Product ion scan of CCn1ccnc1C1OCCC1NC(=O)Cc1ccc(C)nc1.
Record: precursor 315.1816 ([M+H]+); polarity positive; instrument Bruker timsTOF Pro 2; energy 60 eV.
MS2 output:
77.0393	27
79.0551	18
82.0534	10
83.0613	8
95.0612	10
106.0659	66
109.0770	21
119.0613	7
123.0887	11
134.0625	100
135.0923	8
137.0721	9
137.1080	19
152.1189	10
164.1188	11
CCS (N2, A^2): 176.2
